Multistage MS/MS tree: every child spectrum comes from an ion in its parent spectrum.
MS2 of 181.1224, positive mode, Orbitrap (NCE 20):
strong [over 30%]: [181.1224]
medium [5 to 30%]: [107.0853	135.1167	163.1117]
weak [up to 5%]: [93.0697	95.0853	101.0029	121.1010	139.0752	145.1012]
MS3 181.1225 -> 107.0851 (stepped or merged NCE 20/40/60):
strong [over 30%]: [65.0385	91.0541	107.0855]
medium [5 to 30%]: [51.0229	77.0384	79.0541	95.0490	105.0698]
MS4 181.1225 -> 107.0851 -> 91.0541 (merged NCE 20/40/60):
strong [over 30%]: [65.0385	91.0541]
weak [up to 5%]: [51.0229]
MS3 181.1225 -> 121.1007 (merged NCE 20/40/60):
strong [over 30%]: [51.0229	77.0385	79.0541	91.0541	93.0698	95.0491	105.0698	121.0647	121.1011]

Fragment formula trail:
C11H17O2+ -(C3H6O2)-> C8H11+ -(CH4)-> C7H7+
C11H17O2+ -(C2H4O2)-> C9H13+
{"adduct": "[M+H]+", "formula": "C11H16O2", "class": "Organoheterocyclic compounds / Benzofurans", "smiles": "CC1(C)CCCC2(C)OC(=O)C=C12", "name": "Dihydroactinidiolide", "reported_from": "Nicotiana tabacum, Vitis vinifera, Centipeda minima and others"}
